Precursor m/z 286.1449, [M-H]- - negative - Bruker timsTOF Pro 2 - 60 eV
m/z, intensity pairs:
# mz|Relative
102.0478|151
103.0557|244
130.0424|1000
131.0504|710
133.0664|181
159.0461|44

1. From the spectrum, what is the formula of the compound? C17H21NO3
2. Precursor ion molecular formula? C17H20NO3-
3. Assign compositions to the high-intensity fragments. 159.0461 C10H7O2-; 133.0664 C9H9O-; 131.0504 C9H7O-; 130.0424 C9H6O-; 103.0557 C8H7-; 102.0478 C8H6-
4. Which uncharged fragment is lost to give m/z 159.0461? C7H13NO
5. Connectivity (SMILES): C1CCN(C(=O)C2CCc3cccc(O)c32)C2(CO)CC12
